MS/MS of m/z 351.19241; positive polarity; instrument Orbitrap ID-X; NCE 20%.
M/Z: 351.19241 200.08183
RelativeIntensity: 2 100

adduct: [M+H]+
neutral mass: 350.1855
candidate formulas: C19H22N6O (-1.1 ppm), C17H32FO2PS (+1.9 ppm), C16H23FN6O2 (-4.3 ppm); 20 CHNOPSFCl formulas within 5 ppm
formula: C19H22N6O
fragments: 200.08183 C11H10N3O+
groups: amide; aniline nitrogen; benzene ring; piperidine; imidazole; pyrazole
smiles: n1cc[nH]c1C1CCN(C(=O)c2ccc(Nc3ccn(C)n3)cc2)CC1
